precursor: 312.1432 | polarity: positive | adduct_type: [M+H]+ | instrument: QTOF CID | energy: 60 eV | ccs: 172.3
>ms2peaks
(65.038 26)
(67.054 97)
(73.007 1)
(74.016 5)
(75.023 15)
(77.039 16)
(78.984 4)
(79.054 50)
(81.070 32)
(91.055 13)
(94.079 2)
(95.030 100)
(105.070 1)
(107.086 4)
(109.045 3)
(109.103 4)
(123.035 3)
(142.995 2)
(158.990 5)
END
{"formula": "C16H22FNO2S", "smiles": "O=S(=O)(CCNC1(C2CCC2)CCC1)c1ccc(F)cc1"}
